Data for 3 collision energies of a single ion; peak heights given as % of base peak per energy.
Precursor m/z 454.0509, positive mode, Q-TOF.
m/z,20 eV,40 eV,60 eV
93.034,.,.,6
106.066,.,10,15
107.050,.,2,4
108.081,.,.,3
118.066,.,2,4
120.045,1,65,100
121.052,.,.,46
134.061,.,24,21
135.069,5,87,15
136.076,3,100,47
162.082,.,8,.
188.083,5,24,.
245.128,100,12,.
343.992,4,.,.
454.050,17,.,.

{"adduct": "[M+H]+", "fragments": "136.076 C8H10NO+, 134.061 C8H8NO+, 120.045 C7H6NO+, 106.066 C7H8N+", "formula": "C18H17Cl2N5O3S", "smiles": "COc1ccccc1N(Cc1nnnn1C1CC1)S(=O)(=O)c1cc(Cl)ccc1Cl"}
